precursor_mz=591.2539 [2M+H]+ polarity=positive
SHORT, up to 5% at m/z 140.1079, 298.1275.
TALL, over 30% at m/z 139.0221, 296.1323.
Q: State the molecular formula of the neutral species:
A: C15H21NO3S
Q: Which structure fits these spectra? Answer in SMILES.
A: Cc1scc(C(=O)N2CCCC(CCC(=O)O)C2)c1C
Q: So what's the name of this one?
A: 3-[1-(4,5-dimethylthiophene-3-carbonyl)piperidin-3-yl]propanoic acid
Q: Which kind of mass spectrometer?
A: Bruker timsTOF Pro 2
Q: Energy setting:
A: 20/40/60 eV combined
Q: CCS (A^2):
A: 229.4
